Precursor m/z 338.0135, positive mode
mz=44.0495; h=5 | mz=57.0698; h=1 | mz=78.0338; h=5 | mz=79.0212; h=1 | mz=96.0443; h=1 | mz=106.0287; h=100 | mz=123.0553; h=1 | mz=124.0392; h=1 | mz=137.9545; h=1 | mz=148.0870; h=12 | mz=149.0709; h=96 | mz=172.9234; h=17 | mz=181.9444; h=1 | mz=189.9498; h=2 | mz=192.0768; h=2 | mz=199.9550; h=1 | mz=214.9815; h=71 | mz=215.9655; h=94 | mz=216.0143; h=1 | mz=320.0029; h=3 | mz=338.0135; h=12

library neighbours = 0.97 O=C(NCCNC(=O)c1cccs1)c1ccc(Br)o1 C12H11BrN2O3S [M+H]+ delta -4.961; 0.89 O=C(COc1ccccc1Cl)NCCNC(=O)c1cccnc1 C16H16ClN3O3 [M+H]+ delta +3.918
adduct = [M+H]+
formula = C13H12BrN3O3
groups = amide; pyridine; furan; aryl bromide
smiles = C(=O)(NCCNC(=O)c1ccc(Br)o1)c1cccnc1
name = N-(2-{[(5-bromofuran-2-yl)carbonyl]amino}ethyl)pyridine-3-carboxamide
instrument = Orbitrap ID-X
collision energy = NCE 30
